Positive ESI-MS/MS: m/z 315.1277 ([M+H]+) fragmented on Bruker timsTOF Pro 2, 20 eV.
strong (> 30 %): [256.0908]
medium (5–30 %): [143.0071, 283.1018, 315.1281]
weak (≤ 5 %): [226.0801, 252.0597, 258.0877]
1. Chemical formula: C15H20ClFN2O2
2. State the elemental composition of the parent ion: C15H21ClFN2O2+
3. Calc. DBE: 6
4. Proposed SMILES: CNC(=O)C1(COC)CCCN1Cc1ccc(F)c(Cl)c1
